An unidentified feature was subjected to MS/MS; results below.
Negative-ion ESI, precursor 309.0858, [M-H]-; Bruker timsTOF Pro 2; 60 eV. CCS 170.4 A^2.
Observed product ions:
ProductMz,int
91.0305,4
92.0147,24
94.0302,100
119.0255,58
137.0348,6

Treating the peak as [M-H]- leaves a neutral of 309.0858 + 1.0073 = 310.0931 Da.
Mass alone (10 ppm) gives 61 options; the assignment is C15H13F3N2O2, error +0.5 ppm, RDBE 9.
Interpreting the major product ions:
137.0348 C6H5N2O2-, loss of C9H7F3
119.0255 C6H3N2O-, loss of C9H9F3O
94.0302 C5H4NO-, loss of C10H8F3NO
92.0147 C5H2NO-, loss of C10H10F3NO
91.0305 C5H3N2-, loss of C10H9F3O2
Interpreted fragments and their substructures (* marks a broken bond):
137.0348 *NC(=O)c1cccnc1O
119.0255 *NC(=O)c1cccnc1*
94.0302 *c1cccnc1O
92.0147 *c1cccnc1O
Hence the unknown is O=C(NCCc1ccc(C(F)(F)F)cc1)c1cccnc1O, corresponding to C15H13F3N2O2.
